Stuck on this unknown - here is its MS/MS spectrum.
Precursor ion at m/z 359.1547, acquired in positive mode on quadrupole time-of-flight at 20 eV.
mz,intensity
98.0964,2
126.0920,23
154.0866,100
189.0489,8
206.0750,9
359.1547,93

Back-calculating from [M+H]+, 359.1547 - 1.0073 yields a neutral mass of 358.1474 Da.
77 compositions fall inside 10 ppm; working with C18H22N4O2S (+3.0 ppm; RDBE 10).
Fragments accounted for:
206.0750 C10H12N3S+, loss of C8H11NO2
189.0489 C10H9N2S+, loss of C8H14N2O2
154.0866 C8H12NO2+, loss of C10H11N3S
126.0920 C7H12NO+, loss of C11H11N3OS
In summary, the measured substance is O=C(CN1CCCCCC1=O)NCCc1nc(-c2ccccn2)cs1, of composition C18H22N4O2S.
